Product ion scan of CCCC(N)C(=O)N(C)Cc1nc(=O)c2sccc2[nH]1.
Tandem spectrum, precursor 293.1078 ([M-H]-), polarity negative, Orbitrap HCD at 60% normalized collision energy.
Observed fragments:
(41.9981,618), (81.9751,26), (107.9908,126), (121.9940,25), (150.9965,344), (164.0043,350), (165.0121,81), (178.0075,86), (192.0232,54), (194.0386,999).
